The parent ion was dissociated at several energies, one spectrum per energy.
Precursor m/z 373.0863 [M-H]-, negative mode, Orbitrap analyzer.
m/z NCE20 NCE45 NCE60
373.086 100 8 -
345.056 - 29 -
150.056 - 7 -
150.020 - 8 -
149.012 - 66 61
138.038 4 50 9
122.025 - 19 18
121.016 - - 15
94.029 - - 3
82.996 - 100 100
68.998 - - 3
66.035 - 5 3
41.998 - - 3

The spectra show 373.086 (C18H17N2O5S-) as the strongest signal at low energy, with 82.996 (C4H3S-) taking its place at high energy.
Question: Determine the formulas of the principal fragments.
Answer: 345.056 C16H13N2O5S-; 149.012 C7H3NO3-; 138.038 C7H8NS-; 122.025 C6H4NO2-; 121.016 C6H3NO2-; 82.996 C4H3S-
Question: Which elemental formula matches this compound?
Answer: C18H18N2O5S
Question: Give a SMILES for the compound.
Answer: O=C(Nc1ccc2c(c1)OCCO2)C1COCC(=O)N1Cc1cccs1
